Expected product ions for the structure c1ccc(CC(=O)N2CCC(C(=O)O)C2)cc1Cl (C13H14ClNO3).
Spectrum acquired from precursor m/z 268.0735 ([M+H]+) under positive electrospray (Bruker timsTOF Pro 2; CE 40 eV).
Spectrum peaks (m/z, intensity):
Tall [over 30%] | 125.0157
Medium [5 to 30%] | 98.0603, 116.0707
Short [up to 5%] | 70.0655, 89.0384, 98.9995
